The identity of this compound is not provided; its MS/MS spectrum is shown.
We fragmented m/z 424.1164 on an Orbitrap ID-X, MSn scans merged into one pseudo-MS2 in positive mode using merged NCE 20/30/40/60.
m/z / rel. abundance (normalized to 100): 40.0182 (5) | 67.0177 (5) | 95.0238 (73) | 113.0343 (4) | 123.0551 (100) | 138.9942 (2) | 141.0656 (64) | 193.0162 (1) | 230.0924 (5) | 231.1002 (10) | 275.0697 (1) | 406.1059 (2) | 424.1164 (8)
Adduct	[M+H]+
Neutral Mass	423.1098
Precursor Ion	C21H19ClN5O3+
Fragments	230.0924 C12H12N3O2+; 123.0551 C6H7N2O+; 95.0238 C4H3N2O+
Formula	C21H18ClN5O3
Rdbe	15
Groups	amide; benzene ring; pyrazole; aryl chloride
Name	N-(4-{[5-(4-CHLOROPHENYL)-1,3,4-OXADIAZOL-2-YL]METHOXY}PHENYL)-1-ETHYL-1H-PYRAZOLE-3-CARBOXAMIDE
Smiles	CCn1ccc(C(=O)Nc2ccc(OCc3nnc(-c4ccc(Cl)cc4)o3)cc2)n1
